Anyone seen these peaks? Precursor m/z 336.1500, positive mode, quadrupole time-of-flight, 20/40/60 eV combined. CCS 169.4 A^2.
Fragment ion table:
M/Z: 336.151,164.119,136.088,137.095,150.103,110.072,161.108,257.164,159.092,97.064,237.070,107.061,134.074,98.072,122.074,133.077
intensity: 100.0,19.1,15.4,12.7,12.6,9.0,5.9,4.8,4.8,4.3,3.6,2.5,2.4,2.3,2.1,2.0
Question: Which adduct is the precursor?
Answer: [M+H]+
Question: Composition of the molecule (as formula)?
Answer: C15H21N5O2S
Question: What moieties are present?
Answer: aniline nitrogen; pyridine; piperidine
Question: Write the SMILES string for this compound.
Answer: Cn1cnnc1CC1CCN(c2ccc(S(C)(=O)=O)cn2)CC1
